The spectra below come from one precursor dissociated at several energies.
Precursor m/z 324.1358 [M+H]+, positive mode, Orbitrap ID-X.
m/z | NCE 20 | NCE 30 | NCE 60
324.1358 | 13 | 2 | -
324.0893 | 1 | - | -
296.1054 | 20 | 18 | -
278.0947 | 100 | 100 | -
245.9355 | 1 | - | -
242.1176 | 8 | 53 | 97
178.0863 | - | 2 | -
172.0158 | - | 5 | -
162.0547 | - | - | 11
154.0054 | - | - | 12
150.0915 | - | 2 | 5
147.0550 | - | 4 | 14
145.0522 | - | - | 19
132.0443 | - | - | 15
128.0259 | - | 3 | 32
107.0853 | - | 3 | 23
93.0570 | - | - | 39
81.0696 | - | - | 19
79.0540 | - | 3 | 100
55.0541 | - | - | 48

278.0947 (C15H17ClNO2+) rules the low-energy spectrum, and 79.0540 (C6H7+) rules the high-energy one.
Question: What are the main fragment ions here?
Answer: 296.1054 C15H19ClNO3+; 278.0947 C15H17ClNO2+; 242.1176 C15H16NO2+; 162.0547 C9H8NO2+; 154.0054 C7H5ClNO+; 145.0522 C9H7NO+; 132.0443 C8H6NO+; 128.0259 C6H7ClN+
Question: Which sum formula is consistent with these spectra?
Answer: C17H22ClNO3
Question: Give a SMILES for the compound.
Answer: N(C(=O)CCC1CCCC1)c1cc(C(=O)OCC)ccc1Cl
